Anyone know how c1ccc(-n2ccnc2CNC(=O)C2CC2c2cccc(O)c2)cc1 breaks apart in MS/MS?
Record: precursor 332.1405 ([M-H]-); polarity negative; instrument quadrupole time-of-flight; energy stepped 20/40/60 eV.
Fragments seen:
92.0503,"15.0"
107.0502,"4.5"
130.0426,"2.0"
131.0500,"4.7"
133.0659,"14.5"
143.0617,"2.6"
159.0451,"16.1"
252.1032,"100.0"
332.1402,"43.6"
